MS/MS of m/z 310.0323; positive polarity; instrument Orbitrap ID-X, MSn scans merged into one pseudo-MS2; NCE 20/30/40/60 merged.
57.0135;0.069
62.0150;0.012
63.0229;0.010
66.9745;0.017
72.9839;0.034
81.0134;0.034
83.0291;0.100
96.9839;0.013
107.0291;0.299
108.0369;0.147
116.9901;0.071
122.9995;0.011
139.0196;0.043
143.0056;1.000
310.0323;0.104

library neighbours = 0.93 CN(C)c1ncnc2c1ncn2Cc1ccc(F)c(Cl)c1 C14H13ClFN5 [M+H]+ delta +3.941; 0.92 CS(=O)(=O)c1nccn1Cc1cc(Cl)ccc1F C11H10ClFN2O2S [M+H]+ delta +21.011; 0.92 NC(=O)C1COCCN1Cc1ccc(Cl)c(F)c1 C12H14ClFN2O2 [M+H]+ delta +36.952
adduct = [M+H]+
formula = C12H9ClFN5S
precursor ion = C12H10ClFN5S+
fragments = 143.0056 C7H5ClF+; 108.0369 C7H5F+; 107.0291 C7H4F+
class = Triazolopyrimidines
smiles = Cn1nnc2c(SCc3c(F)cccc3Cl)ncnc21
